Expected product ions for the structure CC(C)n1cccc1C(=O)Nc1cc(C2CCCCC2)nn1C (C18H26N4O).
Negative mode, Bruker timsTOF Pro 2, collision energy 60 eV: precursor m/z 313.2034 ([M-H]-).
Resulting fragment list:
intermediate (5 to 30%)	66.0349 [C4H4N-], 176.1193 [C10H14N3-]
dominant (over 30%)	163.1116, 178.1356 [C10H16N3-]
